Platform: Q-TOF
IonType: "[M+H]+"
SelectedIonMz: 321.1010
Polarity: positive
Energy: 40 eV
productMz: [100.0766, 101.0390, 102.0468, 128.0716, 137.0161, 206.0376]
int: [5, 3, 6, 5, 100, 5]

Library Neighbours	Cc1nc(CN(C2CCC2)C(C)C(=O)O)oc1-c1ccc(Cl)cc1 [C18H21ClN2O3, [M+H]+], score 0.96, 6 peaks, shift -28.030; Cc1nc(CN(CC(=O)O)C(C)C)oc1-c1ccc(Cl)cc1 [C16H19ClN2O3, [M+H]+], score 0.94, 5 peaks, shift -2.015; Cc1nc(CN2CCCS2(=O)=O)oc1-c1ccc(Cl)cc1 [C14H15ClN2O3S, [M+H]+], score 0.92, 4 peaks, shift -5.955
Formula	C16H17ClN2O3
Rdbe	9
Groups	carboxylic acid; tertiary amine; benzene ring; pyrrolidine; aryl chloride
Smiles	Cc1nc(CN2CCCC2C(=O)O)oc1-c1ccc(Cl)cc1
